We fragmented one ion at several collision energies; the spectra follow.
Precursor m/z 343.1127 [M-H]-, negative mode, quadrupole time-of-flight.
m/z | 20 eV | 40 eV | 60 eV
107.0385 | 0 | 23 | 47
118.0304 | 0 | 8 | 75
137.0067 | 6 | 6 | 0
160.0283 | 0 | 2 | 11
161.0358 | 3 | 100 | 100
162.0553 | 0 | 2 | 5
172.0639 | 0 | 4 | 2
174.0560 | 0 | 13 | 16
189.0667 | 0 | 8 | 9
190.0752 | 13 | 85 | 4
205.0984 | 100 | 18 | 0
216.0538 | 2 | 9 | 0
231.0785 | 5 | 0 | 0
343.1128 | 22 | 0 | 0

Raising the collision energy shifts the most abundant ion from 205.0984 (C11H13N2O2-) to 161.0358 (C8H5N2O2-).
1. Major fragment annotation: 205.0984 C11H13N2O2-; 190.0752 C10H10N2O2-; 174.0560 C10H8NO2-; 161.0358 C8H5N2O2-; 118.0304 C7H4NO-
2. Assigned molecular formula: C18H20N2O3S
3. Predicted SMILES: COc1ccc(NC(=O)Cc2ccc(C)s2)c(C(=O)NC2CC2)c1
